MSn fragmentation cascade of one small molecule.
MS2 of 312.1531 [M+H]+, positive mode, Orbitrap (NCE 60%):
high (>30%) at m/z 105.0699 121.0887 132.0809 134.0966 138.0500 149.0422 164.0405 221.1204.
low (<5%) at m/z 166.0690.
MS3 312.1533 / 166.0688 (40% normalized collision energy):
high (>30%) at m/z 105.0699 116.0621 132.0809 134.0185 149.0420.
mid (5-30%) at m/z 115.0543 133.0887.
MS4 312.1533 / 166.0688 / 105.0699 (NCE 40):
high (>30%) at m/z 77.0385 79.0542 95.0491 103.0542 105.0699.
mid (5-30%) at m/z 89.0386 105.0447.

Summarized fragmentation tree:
C18H22N3S+, minus C9H10N2 gives C9H12NS+, minus CH3NS gives C8H9+
Anyone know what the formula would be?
C18H21N3S
Structure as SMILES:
CCC1(c2ccccc2)NC(=S)N(c2ccc(C)c(C)c2)N1
